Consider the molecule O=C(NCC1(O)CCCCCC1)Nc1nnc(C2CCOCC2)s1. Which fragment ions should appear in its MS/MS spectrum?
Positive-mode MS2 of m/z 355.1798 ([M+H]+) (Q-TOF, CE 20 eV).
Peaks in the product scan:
{"mass": [109.1008,126.1283,144.1388,186.0699,188.0661,212.0493,214.0447,229.0765,337.1699,339.1678,355.1800], "int": [39,598,320,402,23,502,33,229,999,97,467], "assignment": ["C8H13+","C8H16N+","C8H18NO+","C7H12N3OS+","","","","","C16H25N4O2S+","","C16H27N4O3S+"]}
